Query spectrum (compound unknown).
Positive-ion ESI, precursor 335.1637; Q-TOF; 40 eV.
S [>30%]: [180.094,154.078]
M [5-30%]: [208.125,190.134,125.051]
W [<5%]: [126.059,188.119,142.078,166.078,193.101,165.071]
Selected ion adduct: [M+H]+
Formula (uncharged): C15H19FN6O2
Identify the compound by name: methyl 1-[1-(6-ethyl-5-fluoropyrimidin-4-yl)piperidin-3-yl]-1H-1,2,3-triazole-4-carboxylate
SMILES: CCc1ncnc(N2CCCC(n3cc(C(=O)OC)nn3)C2)c1F
